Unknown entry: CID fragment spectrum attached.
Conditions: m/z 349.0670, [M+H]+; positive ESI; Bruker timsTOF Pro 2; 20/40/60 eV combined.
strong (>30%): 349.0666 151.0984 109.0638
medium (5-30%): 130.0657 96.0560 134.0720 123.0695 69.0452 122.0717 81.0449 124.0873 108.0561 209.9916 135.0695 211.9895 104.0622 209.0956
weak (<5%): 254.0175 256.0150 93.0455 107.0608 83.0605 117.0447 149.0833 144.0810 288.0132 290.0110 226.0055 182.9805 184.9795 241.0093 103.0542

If [M+H]+ is correct, the neutral compound is 349.0670 - 1.0073 = 348.0597 Da.
The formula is C15H17BrN4O (+3.3 ppm, RDBE 9).
Major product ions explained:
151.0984 C7H11N4+, loss of C8H7BrO
134.0720 C7H8N3+, loss of C8H10BrNO
130.0657 C9H8N+, loss of C6H10BrN3O
124.0873 C6H10N3+, loss of C9H8BrNO
122.0717 C6H8N3+, loss of C9H10BrNO
96.0560 C4H6N3+, loss of C11H12BrNO
81.0449 C4H5N2+, loss of C11H13BrN2O
Formula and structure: C15H17BrN4O; Nc1ccnc(CN2CCOC(c3cccc(Br)c3)C2)n1
